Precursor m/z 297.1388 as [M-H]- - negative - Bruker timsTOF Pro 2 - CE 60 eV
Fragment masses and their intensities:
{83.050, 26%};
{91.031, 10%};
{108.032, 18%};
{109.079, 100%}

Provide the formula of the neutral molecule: C13H22N4O2S. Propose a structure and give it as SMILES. CC(C)(C)c1nsc(N2CCC(C(O)C(N)=O)CC2)n1.
